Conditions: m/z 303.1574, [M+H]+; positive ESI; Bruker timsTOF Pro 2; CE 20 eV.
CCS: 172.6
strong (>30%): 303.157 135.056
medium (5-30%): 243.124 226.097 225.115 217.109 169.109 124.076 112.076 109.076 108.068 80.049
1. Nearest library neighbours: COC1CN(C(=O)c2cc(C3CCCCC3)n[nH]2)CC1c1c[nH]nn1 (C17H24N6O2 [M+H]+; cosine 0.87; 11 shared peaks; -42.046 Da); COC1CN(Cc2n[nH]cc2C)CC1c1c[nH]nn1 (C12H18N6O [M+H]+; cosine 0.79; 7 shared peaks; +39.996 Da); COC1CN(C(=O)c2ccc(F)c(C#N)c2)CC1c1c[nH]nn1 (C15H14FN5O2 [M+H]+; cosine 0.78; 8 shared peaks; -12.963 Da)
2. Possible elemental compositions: C9H21F3N6S (+0.2 ppm), C14H18N6O2 (+3.3 ppm), C9H24FN4O4P (-5.9 ppm), C10H24ClFN4O3 (-6.5 ppm), C13H25F3O2S (-8.6 ppm); 29 CHNOPSFCl formulas within 10 ppm
3. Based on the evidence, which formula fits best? C14H18N6O2
4. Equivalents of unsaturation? 9
5. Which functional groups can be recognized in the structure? amide, methoxy, pyrrolidine, pyrazole
6. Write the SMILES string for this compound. C1CC1c1cc(C(=O)N2CC(OC)C(c3c[nH]nn3)C2)n[nH]1
